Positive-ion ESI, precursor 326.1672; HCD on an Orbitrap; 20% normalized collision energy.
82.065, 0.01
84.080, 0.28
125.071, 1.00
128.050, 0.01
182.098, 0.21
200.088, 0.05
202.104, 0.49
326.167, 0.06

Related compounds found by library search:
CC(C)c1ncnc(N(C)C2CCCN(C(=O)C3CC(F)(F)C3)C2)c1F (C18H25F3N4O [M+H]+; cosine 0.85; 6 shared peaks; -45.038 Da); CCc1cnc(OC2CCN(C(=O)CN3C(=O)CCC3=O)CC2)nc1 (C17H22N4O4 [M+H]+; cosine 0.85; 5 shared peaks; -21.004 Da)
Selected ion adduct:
[M+H]+
Possible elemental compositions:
C21H24ClN (+0.6 ppm), C16H21F2N3O2 (-0.8 ppm), C13H28ClN3O2S (+2.6 ppm), C18H25ClFNO (-2.9 ppm), C13H22F3N3O3 (-4.3 ppm); 17 CHNOPSFCl formulas within 5 ppm
Deduce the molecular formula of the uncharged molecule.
C16H21F2N3O2
Product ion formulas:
202.104 C10H14F2NO+; 200.088 C10H12F2NO+; 182.098 C10H13FNO+; 125.071 C6H9N2O+; 84.080 C5H10N+
Informative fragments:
84.080 = tetrahydropyridinium (piperidine type)
Groups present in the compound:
amide, piperidine, pyrimidine
Structure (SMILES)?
n1cc(CC)cnc1OC1CCN(C(=O)C2CC(F)(F)C2)CC1
